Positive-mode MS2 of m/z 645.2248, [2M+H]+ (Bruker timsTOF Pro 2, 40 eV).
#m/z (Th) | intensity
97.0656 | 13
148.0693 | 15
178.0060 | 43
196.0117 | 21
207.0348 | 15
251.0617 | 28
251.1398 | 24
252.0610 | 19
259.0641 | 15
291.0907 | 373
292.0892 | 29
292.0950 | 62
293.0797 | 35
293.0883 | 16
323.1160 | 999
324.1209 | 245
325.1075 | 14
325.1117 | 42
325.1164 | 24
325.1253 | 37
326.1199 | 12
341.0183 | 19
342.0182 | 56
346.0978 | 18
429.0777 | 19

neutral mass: 322.1100
formula: C14H18N4O3S
fragments: 178.0060 C7H4N3OS+
smiles: O(C)C1CC(COC)N(C(=O)c2csc(-c3ncc[nH]3)n2)C1
